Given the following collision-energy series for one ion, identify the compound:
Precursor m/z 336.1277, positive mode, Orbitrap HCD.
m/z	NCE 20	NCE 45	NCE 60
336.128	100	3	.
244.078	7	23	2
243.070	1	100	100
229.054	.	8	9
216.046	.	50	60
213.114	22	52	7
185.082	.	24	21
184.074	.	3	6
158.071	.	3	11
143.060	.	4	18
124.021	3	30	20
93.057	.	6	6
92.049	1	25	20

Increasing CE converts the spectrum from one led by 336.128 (C18H18N5S+) to one led by 243.070 (C12H11N4S+).
1. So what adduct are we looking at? [M+H]+
2. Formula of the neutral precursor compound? C18H17N5S
3. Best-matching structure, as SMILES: CCn1c(SCc2cccnc2)nnc1-c1c[nH]c2ccccc12
